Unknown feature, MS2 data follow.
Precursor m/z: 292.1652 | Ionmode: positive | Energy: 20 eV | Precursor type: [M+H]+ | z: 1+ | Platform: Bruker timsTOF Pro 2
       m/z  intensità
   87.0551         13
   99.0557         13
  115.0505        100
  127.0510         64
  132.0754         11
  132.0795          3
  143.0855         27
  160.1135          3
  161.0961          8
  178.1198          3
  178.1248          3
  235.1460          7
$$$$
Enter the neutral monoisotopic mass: 291.1583. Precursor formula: C15H22N3O3+. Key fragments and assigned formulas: 143.0855 C11H11+, 127.0510 C5H7N2O2+, 115.0505 C4H7N2O2+. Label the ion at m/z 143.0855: C11H11+. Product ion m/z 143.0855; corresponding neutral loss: C4H11N3O3. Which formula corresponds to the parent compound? C15H21N3O3. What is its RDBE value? 7. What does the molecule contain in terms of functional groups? amide, primary amine, benzene ring. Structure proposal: NCC(=O)NCC(=O)NCC1CCOC1c1ccccc1.
